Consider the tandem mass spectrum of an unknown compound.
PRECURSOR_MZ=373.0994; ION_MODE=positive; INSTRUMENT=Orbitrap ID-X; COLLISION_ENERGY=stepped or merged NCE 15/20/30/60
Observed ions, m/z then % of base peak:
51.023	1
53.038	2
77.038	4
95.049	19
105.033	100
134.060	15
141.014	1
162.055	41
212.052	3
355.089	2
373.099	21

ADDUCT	[M+H]+
FORMULA	C19H14F2N2O4
SMILES	O=C(CNC(=O)c1ccccc1)OCc1cc(-c2ccc(F)cc2F)on1
